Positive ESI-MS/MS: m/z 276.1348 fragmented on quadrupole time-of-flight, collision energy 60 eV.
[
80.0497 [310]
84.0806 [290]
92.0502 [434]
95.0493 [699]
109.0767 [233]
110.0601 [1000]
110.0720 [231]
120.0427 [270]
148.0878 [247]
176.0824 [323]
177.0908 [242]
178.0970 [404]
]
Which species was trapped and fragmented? [M+H]+. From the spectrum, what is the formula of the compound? C14H17N3O3. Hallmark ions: 84.0806 = tetrahydropyridinium (piperidine type). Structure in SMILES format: Cc1cc(-c2noc(C3(C)CCC(=O)NC3)n2)c(C)o1.
